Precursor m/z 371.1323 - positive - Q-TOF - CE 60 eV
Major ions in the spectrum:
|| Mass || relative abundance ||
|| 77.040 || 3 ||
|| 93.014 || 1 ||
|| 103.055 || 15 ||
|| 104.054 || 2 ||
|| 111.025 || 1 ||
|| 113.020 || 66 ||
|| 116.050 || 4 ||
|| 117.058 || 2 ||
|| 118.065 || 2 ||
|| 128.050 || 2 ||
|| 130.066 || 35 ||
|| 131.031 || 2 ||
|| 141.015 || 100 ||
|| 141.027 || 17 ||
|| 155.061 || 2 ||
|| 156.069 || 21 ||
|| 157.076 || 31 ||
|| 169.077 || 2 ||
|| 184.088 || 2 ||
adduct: [M+H]+
formula: C19H16F2N4O2
smiles: O=C(CNC(=O)c1ccc(F)c(F)c1)NCc1ccccc1-n1ccnc1
